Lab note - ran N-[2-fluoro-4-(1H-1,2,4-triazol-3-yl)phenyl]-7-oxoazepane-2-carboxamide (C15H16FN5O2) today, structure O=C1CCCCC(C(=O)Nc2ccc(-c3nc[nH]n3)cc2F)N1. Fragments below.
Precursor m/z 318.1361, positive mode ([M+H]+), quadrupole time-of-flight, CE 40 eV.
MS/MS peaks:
major (>30%): [179.0732 [C8H8FN4+]]
moderate (5-30%): [67.0550 [C5H7+], 69.0709 [C5H9+], 84.0815 [C5H10N+], 94.0658, 95.0501, 112.0763 [C6H10NO+], 152.0628]
minor (<5%): [137.0517 [C7H6FN2+]]
